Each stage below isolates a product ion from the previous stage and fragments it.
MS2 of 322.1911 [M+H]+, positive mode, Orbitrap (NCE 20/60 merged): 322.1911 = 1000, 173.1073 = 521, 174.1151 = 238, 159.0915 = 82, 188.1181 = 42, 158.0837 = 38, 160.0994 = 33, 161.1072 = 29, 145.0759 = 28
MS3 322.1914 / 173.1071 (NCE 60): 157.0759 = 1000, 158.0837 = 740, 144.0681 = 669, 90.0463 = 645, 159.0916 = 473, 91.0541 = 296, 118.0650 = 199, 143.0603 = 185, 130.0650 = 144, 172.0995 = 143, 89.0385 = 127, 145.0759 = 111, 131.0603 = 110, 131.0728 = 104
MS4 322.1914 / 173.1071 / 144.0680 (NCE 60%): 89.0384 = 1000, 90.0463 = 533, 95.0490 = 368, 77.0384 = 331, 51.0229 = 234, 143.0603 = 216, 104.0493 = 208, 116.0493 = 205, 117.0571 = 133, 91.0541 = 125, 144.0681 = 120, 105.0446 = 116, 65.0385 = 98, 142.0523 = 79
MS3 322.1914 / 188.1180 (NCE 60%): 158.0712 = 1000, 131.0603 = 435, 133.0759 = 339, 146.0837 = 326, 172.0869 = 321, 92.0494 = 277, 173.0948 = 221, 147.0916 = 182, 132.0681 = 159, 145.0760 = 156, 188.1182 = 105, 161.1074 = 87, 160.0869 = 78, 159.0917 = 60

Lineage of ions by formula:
C20H24N3O+, minus C9H11NO gives C11H13N2+, minus C2H5 gives C9H8N2+
C20H24N3O+, minus C9H10O gives C11H14N3+
FORMULA	C20H23N3O
SMILES	CCc1nc2cc(CNC(=O)Cc3ccccc3C)ccc2n1C
NAME	N-[(2-ETHYL-1-METHYL-1H-1,3-BENZODIAZOL-5-YL)METHYL]-2-(2-METHYLPHENYL)ACETAMIDE
